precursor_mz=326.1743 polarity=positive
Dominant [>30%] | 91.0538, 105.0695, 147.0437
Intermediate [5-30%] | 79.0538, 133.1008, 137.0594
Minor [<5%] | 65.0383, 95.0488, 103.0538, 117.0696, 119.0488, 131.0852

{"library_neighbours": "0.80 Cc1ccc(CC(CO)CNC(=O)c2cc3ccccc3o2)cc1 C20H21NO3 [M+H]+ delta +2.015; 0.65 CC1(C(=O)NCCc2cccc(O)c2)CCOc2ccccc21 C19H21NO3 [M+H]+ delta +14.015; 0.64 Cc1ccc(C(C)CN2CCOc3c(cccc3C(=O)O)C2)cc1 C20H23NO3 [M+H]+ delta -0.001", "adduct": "[M+H]+", "formula": "C20H23NO3", "fragments": "147.0437 C9H7O2+; 105.0695 C8H9+; 91.0538 C7H7+", "smiles": "CCc1ccc(CCNC(=O)c2ccc(C3(O)COC3)cc2)cc1", "instrument": "Orbitrap ID-X", "collision_energy": "NCE 60%"}
